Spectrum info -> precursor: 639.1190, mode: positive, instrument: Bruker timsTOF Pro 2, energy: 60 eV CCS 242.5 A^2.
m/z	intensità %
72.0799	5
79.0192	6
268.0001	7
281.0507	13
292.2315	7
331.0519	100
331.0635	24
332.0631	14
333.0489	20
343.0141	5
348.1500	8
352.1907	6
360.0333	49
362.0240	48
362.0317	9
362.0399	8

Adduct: [2M+Na]+
Formula: C14H16N2O2S2
Fragments: 79.0192 C5H3O+; 72.0799 C4H10N+
Smiles: O=C(NCCC1CCCO1)c1cnc(-c2ccsc2)s1
